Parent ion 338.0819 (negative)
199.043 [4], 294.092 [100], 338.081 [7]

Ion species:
[M-H]-
Write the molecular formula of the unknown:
C14H17N3O5S
Q: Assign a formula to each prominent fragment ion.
294.092 C13H16N3O3S-; 199.043 C9H11O3S-
Substructures:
carboxylic acid, methoxy, sulfonamide, benzene ring, pyrazole
SMILES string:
c1(S(=O)(=O)Nc2cnn(C)c2C(=O)O)ccc(CCOC)cc1
Instrument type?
Bruker timsTOF Pro 2
CE:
20 eV
Collision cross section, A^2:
172.8
